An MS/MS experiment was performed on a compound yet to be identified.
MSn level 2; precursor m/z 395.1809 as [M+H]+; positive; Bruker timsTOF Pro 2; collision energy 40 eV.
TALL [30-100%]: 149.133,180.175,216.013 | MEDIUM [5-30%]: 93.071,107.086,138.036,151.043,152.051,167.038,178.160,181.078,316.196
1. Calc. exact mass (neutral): 394.1726
2. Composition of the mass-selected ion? C20H28FN2O3S+
3. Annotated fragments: 216.013 C8H7FNO3S+, 180.175 C12H22N+, 138.036 C7H5FNO+
4. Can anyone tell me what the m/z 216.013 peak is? C8H7FNO3S+
5. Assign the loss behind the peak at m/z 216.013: C12H21N
6. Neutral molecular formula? C20H27FN2O3S
7. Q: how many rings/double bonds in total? 8
8. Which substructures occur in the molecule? amide, aniline nitrogen, sulfonamide, benzene ring, aryl fluoride
9. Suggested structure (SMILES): CN(CC12CC3CC(CC(C3)C1)C2)C(=O)c1cc(F)ccc1NS(C)(=O)=O
